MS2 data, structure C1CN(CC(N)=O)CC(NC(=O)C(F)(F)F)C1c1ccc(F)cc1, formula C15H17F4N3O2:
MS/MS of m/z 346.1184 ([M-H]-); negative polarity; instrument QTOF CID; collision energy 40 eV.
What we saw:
> 68.9958 ... 70 CF3-
> 96.0337 ... 54
> 233.1087 ... 100 C13H14FN2O-
Ion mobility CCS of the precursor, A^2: 172.2
